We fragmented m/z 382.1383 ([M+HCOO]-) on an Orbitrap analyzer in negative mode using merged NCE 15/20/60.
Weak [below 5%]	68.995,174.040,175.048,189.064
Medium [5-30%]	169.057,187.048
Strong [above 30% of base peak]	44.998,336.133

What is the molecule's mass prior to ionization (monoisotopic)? 337.1402
Parent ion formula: C18H19F3N3O3-
Interpreted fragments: 336.133 C17H17F3N3O-; 187.048 C8H6F3N2-; 175.048 C7H6F3N2-; 169.057 C8H7F2N2-; 68.995 CF3-
Which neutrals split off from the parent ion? CH2O2 (formic acid from the adduct) to 336.133
Which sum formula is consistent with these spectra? C17H18F3N3O
Unsaturation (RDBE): 9
Which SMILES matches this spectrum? CC(NC(=O)Cn1nc(C(F)(F)F)cc1C1CC1)c1ccccc1
Exam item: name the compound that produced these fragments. 2-[5-cyclopropyl-3-(trifluoromethyl)-1H-pyrazol-1-yl]-N-(1-phenylethyl)acetamide
